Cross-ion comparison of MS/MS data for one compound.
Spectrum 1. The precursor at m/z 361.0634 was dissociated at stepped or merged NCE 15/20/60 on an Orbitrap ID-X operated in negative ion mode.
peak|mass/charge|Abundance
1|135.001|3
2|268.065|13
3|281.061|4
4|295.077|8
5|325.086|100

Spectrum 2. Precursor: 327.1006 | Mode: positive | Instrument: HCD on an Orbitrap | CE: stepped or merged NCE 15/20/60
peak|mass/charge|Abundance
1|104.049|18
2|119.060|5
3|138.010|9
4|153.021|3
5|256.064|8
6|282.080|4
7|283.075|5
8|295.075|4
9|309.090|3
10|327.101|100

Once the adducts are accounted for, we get 326.0940 from 361.0634 as [M+Cl]-; 326.0933 from 327.1006 as [M+H]+.
formula	C17H15ClN4O
fragments	from the [M+H]+ precursor, 295.075 C16H12ClN4+; 283.075 C15H12ClN4+
smiles	n1nc(-c2ccccc2)nc(NCCO)c1-c1ccc(Cl)cc1
